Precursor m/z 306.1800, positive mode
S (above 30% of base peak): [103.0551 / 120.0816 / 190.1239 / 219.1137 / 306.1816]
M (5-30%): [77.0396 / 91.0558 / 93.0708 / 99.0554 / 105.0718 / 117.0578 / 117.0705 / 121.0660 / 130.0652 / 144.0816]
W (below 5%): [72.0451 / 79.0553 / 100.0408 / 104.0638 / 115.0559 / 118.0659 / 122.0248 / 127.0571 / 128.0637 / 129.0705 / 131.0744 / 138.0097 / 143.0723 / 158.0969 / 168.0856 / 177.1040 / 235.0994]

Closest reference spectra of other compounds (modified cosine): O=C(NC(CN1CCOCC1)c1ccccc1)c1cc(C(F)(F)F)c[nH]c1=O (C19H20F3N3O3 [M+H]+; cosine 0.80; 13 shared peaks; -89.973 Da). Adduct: [M+H]+. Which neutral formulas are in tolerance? C14H25F2N3S (-3.3 ppm), C16H23N3O3 (-4.0 ppm), C9H23N9OS (-6.2 ppm), C7H19F4N9 (+9.1 ppm); 17 CHNOPSFCl formulas within 10 ppm. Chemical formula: C16H23N3O3. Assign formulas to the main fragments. 219.1137 C12H15N2O2+; 190.1239 C12H16NO+; 120.0816 C8H10N+. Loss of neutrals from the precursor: C4H9NO (morpholine) to 219.1137. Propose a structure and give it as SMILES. CC(=O)NCC(=O)NC(CN1CCOCC1)c1ccccc1. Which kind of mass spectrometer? Bruker timsTOF Pro 2. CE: stepped 20/40/60 eV. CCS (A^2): 261.3.
